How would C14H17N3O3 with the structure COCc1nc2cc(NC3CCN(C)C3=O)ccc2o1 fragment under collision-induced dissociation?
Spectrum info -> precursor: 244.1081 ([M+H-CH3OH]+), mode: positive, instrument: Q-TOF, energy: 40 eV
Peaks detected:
104.0513,"37" / 105.0444,"36" / 117.0573,"45" / 118.0290,"23" / 132.0445,"100" /
132.0553,"37" / 145.0532,"34" / 155.0604,"24" / 172.0654,"20" / 172.0879,"13" /
185.0712,"30" / 200.0808,"13"
CCS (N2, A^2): 152.5
